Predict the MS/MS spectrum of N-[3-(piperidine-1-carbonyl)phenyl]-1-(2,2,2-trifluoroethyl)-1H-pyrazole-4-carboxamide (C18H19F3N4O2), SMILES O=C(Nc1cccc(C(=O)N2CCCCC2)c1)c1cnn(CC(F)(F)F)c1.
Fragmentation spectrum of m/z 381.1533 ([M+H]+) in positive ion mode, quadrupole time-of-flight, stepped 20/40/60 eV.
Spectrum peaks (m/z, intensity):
s, above 30% of base peak:
177.028,296.065,381.155
w, below 5%:
145.053,171.057,268.070
Ion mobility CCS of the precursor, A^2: 193.7
